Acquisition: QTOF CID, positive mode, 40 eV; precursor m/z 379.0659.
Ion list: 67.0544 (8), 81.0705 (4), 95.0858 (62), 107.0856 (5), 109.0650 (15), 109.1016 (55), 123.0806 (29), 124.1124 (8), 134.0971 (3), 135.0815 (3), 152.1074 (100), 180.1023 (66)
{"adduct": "[M+H]+", "neutral_mass": "378.0579", "fragments": "180.1023 C10H14NO2+, 152.1074 C9H14NO+, 124.1124 C8H14N+, 123.0806 C8H11O+, 109.1016 C8H13+, 109.0650 C7H9O+, 95.0858 C7H11+, 67.0544 C5H7+", "formula": "C17H19BrN2O3", "rdbe": "9", "groups": "amide; imide; benzene ring; aryl bromide", "smiles": "C1C(=O)N(CC(=O)Nc2cccc(Br)c2)C(=O)C12CCCCC2"}
